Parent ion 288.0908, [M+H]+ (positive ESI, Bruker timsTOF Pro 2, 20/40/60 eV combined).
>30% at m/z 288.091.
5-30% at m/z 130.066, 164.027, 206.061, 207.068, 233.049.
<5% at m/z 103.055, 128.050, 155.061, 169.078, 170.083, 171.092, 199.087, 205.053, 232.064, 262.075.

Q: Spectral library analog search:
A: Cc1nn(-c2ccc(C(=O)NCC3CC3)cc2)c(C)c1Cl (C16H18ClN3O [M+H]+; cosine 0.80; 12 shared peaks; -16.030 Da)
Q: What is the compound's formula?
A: C15H14ClN3O
Q: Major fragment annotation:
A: 233.049 C12H10ClN2O+; 232.064 C12H11ClN3+; 207.068 C11H12ClN2+; 171.092 C11H11N2+; 130.066 C9H8N+
Q: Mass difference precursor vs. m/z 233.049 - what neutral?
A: C3H5N
Q: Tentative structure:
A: C#CCNC(=O)c1ccc(-n2nc(C)c(Cl)c2C)cc1
